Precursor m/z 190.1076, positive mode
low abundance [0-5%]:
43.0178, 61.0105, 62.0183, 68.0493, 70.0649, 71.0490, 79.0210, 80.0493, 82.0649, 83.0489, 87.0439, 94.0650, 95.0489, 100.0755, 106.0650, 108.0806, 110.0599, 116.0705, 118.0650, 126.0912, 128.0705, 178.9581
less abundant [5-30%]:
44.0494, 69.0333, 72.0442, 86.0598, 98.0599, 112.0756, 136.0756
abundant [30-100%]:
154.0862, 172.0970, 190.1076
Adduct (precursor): [M+H]+. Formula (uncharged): C8H15NO4. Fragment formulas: 172.0970 C8H14NO3+, 154.0862 C8H12NO2+, 136.0756 C8H10NO+, 86.0598 C4H8NO+, 72.0442 C3H6NO+. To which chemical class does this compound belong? Organoheterocyclic compounds / Indolizidines. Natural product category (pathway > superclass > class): Alkaloids > Lysine alkaloids. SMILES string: OC1CN2CCC(O)C2C(O)C1O. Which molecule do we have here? castanospermine. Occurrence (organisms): Castanospermum australe. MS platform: Orbitrap ID-X. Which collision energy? NCE 30%.
